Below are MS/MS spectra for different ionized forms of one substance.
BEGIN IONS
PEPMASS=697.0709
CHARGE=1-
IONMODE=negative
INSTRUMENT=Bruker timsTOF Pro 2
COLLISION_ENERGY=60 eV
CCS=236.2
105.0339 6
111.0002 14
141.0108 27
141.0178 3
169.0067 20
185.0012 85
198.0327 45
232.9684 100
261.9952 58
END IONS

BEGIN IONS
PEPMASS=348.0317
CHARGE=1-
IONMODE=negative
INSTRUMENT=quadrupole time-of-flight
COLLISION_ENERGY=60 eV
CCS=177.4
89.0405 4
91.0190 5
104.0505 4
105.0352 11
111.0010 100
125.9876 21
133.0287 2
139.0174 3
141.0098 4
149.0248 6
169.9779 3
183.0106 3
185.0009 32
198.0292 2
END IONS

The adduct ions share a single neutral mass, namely 349.0391 from 697.0709 as [2M-H]-, 349.0390 from 348.0317 as [M-H]-.
Formula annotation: C13H16ClNO6S. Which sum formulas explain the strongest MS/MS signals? from the [M-H]- precursor, 141.0098 C7H6ClO-, 111.0010 C6H4Cl-, 105.0352 C7H5O-, 89.0405 C7H5-. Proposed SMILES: CCC(C(=O)O)N(C)S(=O)(=O)c1ccc(C(=O)OC)c(Cl)c1.
